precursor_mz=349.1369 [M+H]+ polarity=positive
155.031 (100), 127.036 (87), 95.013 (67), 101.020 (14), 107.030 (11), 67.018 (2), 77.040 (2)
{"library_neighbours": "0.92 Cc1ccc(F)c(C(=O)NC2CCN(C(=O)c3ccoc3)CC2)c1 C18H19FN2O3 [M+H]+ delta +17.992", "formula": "C18H18F2N2O3", "fragments": "155.031 C8H5F2O+; 127.036 C7H5F2+; 107.030 C7H4F+", "smiles": "Cc1cc(C(=O)N2CCCN(C(=O)c3ccoc3)CC2)c(F)cc1F", "instrument": "Bruker timsTOF Pro 2", "collision_energy": "60 eV", "ccs": "173.6"}
